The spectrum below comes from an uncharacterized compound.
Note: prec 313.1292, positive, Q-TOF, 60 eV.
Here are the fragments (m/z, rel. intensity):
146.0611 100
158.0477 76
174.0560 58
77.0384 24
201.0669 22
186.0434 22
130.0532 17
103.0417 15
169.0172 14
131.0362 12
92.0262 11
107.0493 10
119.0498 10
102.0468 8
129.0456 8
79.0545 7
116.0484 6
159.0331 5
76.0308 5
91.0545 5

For [M+H]+ the neutral molecule weighs 313.1292 - 1.0073 = 312.1219.
Of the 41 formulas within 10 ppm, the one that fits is C16H16N4O3 (-1.0 ppm, RDBE 11).
Fragment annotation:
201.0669 C11H9N2O2+, loss of C5H8N2O
186.0434 C10H6N2O2+, loss of C6H11N2O
169.0172 C8HN4O+, loss of C8H16O2
158.0477 C9H6N2O+, loss of C7H11N2O2
130.0532 C8H6N2+, loss of C8H11N2O3
129.0456 C8H5N2+, loss of C8H12N2O3
107.0493 C7H7O+, loss of C9H10N4O2
92.0262 C4H2N3+, loss of C12H15NO3
77.0384 C6H5+, loss of C10H12N4O3; phenyl
Bond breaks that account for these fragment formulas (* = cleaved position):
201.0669 *C(=O)c1c[nH]nc1-c1ccc(OC)cc1
186.0434 *Oc1ccc(-c2n[nH]cc2C(*)=O)cc1
158.0477 *Oc1ccc(-c2n[nH]cc2*)cc1
107.0493 *c1ccc(OC)cc1
The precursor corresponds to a C16H16N4O3 species with structure N(Cc1cc(C)on1)C(=O)c1c[nH]nc1-c1ccc(OC)cc1.
